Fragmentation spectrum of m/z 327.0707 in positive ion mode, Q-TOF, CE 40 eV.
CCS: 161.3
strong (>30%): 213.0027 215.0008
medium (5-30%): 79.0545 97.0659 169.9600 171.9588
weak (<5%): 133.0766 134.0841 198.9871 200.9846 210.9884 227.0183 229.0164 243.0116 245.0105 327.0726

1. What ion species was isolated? [M+H]+
2. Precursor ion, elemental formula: C14H20BrN2O2+
3. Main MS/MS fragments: 227.0183 C9H12BrN2+; 213.0027 C8H10BrN2+; 198.9871 C7H8BrN2+; 169.9600 C6H5BrN+; 134.0841 C8H10N2+; 133.0766 C8H9N2+; 97.0659 C6H9O+; 79.0545 C6H7+
4. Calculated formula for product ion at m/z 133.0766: C8H9N2+
5. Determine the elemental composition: C14H19BrN2O2
6. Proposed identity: 4-(5-bromo-3-methylpyridin-2-yl)-2-(oxolan-2-yl)morpholine
7. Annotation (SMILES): Cc1cc(Br)cnc1N1CCOC(C2CCCO2)C1
